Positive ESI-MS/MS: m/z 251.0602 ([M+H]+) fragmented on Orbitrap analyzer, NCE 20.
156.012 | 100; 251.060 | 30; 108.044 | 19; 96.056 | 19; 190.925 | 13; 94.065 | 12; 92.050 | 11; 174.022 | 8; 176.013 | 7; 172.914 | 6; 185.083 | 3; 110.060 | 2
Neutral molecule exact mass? 250.0524
Possible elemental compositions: C10H10N4O2S (+1.9 ppm), C8H12FN2O4P (+4.2 ppm), C7H14ClF3N2S (+4.4 ppm); 14 CHNOPSFCl formulas within 5 ppm
Empirical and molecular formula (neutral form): C10H10N4O2S
Precursor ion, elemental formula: C10H11N4O2S+
Which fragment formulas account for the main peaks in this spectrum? 156.012 C6H6NO2S+; 96.056 C4H6N3+; 94.065 C6H8N+; 92.050 C6H6N+
Any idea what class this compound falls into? Benzenesulfonamides
Structure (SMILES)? Nc1ccc(S(=O)(=O)Nc2ncccn2)cc1
Any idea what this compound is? sulfadiazine
